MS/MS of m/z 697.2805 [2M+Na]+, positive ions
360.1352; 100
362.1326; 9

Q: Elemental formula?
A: C16H23N3O3S
Q: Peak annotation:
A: 360.1352 C16H23N3NaO3S+
Q: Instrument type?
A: Bruker timsTOF Pro 2
Q: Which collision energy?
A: 40 eV
Q: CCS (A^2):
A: 254.1
